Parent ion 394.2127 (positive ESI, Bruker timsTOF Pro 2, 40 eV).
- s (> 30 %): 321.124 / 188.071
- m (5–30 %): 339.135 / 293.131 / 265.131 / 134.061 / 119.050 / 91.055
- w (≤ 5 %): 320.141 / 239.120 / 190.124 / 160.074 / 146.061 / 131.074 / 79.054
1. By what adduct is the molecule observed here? [M+H]+
2. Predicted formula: C23H27N3O3
3. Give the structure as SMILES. CCC(C)NC(=O)c1cccc(CNC(=O)c2ccc3c(c2)NC(=O)C3(C)C)c1
